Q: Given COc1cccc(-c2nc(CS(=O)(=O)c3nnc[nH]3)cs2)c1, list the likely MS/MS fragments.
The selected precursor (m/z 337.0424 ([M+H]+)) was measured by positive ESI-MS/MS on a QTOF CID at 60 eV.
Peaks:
**major** 134.060 70.996
**moderate** 205.056 119.037 107.049 [C7H7O+] 77.039 [C6H5+]
**minor** 204.048 [C11H10NOS+] 162.038 [C9H8NS+] 161.029 134.019 92.026 91.042
Collision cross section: 174.3
